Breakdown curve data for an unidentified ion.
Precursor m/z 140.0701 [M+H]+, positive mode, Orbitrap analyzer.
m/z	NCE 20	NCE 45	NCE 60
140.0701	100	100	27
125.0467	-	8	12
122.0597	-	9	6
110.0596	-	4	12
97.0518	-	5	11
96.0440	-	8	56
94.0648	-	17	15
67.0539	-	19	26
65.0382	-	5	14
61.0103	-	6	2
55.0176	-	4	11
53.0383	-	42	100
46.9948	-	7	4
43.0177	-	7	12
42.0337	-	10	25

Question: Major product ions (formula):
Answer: 125.0467 C6H7NO2+, 110.0596 C6H8NO+, 97.0518 C5H7NO+, 96.0440 C5H6NO+, 94.0648 C6H8N+
Question: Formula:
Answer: C7H9NO2
Question: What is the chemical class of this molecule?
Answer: Methylpyridines
Question: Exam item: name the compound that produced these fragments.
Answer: deferiprone
Question: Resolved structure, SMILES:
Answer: Cc1c(O)c(=O)ccn1C
